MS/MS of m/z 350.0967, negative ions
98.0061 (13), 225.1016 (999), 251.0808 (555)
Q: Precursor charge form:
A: [M-H]-
Q: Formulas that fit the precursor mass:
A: C19H17N3O2S (-0.5 ppm), C8H17ClF3N7O3 (+1.8 ppm), C27H13N (-2.3 ppm), C12H14FN9OS (+3.9 ppm), C20H18NO3P (+4.4 ppm); 43 CHNOPSFCl formulas within 5 ppm
Q: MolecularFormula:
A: C19H17N3O2S
Q: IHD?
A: 13
Q: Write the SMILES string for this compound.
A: Cc1ccccc1C(=O)Nc1ccccc1NC(=O)Nc1cccs1
Q: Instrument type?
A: Orbitrap ID-X
Q: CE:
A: NCE 15
